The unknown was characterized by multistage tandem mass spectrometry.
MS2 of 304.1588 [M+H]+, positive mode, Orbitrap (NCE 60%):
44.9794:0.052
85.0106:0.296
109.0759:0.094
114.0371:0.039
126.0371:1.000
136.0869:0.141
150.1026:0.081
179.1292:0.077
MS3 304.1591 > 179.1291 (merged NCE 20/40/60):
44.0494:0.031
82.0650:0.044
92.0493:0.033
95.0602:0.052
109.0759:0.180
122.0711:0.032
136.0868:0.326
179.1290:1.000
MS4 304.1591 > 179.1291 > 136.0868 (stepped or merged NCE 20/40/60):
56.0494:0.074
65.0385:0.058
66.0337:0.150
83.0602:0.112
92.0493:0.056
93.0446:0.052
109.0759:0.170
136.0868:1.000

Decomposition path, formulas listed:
C15H22N5S+ -(C6H7NS)-> C9H15N4+ -(C2H5N)-> C7H10N3+
{"formula": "C15H21N5S", "smiles": "Cc1nc(C)c(CN2CCN(c3ncncc3C)CC2)s1"}
